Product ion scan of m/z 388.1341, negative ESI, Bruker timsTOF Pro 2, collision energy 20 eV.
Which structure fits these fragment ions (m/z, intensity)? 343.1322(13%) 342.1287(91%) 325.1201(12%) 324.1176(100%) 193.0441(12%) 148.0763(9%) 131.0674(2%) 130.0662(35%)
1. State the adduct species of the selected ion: [M+HCOO]-
2. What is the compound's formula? C18H21N3O2S
3. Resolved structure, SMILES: Cc1nc2c(s1)C(NC(=O)NC1c3ccccc3CC1O)CCC2
